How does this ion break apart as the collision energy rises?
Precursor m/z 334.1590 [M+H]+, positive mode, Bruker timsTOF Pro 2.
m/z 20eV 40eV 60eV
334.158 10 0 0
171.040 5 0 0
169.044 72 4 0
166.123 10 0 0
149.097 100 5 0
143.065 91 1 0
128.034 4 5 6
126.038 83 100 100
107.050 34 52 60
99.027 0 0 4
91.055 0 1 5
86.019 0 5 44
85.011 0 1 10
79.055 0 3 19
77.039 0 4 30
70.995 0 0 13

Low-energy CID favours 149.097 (C10H13O+), whereas high-energy CID favours 126.038 (C6H8NS+).
Deduce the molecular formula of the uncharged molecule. C17H23N3O2S
SMILES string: Cc1nc(CNC(=O)NCc2ccccc2OC(C)C)sc1C
